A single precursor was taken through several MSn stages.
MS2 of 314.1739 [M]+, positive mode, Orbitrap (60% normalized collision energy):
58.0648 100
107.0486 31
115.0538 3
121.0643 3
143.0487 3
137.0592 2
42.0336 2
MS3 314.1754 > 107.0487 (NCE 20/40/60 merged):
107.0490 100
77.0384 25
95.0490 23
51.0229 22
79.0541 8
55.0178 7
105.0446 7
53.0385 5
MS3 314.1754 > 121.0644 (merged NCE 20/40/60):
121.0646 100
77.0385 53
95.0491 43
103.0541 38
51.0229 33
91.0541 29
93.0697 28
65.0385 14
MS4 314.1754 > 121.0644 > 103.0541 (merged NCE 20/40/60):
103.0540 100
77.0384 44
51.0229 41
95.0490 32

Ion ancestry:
C19H24NO3+ -(C12H17NO2)-> C7H7O+
C19H24NO3+ -(C11H15NO2)-> C8H9O+ -(H2O)-> C8H7+
FORMULA: C19H24NO3+
NP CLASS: Alkaloids / Tyrosine alkaloids / Isoquinoline alkaloids
SMILES: COc1cc2c(cc1O)CC[N+](C)(C)C2Cc1ccc(O)cc1
NAME: Lotusine
